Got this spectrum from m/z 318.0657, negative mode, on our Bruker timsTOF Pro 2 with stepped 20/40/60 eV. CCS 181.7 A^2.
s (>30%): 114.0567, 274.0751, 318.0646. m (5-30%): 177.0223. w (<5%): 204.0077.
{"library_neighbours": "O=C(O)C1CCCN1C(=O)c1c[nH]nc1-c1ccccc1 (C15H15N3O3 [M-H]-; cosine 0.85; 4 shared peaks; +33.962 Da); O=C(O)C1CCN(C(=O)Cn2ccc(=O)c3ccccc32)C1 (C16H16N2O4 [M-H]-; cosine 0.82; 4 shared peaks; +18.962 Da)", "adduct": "[M-H]-", "neutral_mass": "319.0724", "candidate_formulas": "C15H14ClN3O3 (+1.9 ppm), C9H15ClN7O2P (+5.1 ppm), C12H14FNO8 (+8.2 ppm), C11H15F5NO2P (-9.7 ppm); 68 CHNOPSFCl formulas within 10 ppm", "formula": "C15H14ClN3O3", "precursor_ion": "C15H13ClN3O3-", "smiles": "O=C(O)C1CCN(C(=O)c2c[nH]nc2-c2cccc(Cl)c2)C1"}
